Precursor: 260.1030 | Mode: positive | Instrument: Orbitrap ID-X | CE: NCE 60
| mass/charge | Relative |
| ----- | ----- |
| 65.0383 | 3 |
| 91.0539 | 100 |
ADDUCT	[M+H]+
FORMULA	C13H13N3O3
FRAGMENTS	91.0539 C7H7+
DIAGNOSTIC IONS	91.0539 = benzyl/tropylium
NAME	5-acetyl-6-amino-1-benzylpyrimidine-2,4(1H,3H)-dione
SMILES	CC(=O)c1c(N)n(Cc2ccccc2)c(=O)[nH]c1=O
